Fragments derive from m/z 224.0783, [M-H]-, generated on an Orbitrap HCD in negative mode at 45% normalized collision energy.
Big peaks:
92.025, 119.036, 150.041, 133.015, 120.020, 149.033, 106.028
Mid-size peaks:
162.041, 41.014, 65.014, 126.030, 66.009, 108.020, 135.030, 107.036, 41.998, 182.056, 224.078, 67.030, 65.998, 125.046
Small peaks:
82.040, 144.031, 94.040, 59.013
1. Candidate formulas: C8H19NO2S2 (-0.6 ppm), C8H11N5O3 (-2.7 ppm), C7H15NO7 (+3.2 ppm); 4 CHNOPSFCl formulas within 5 ppm
2. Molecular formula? C8H11N5O3
3. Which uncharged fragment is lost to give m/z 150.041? C3H6O2
4. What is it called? acyclovir
5. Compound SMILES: c1(=O)nc(N)[nH]c2c1ncn2COCCO
